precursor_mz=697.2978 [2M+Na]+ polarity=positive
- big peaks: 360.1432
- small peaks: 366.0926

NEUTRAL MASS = 337.1539
FORMULA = C18H19N5O2
INSTRUMENT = Bruker timsTOF Pro 2
COLLISION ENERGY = 40 eV
CCS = 250.3
